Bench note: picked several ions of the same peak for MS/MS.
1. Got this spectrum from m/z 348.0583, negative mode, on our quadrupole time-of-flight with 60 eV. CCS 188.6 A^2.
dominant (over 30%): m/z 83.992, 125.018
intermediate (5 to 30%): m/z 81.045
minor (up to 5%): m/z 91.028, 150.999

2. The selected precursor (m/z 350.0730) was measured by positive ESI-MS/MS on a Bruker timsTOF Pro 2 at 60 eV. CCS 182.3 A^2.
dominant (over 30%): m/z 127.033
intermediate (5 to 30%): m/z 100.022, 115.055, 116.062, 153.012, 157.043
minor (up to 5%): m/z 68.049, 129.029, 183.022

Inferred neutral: 349.0656 from 348.0583 as [M-H]-; 349.0657 from 350.0730 as [M+H]+
1. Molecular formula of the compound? C16H16ClN3O2S
2. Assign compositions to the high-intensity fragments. from the [M-H]- precursor, 125.018 C5H5N2S-; 83.992 C3H2NS-; 81.045 C4H5N2-
3. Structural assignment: O=C(Nc1nc2c(s1)COCC2)NC1(c2cccc(Cl)c2)CC1
